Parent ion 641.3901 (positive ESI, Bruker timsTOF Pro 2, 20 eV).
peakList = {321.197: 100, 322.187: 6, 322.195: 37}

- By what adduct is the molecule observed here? [2M+H]+
- Based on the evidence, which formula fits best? C18H25FN2O2
- Anyone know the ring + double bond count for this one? 7
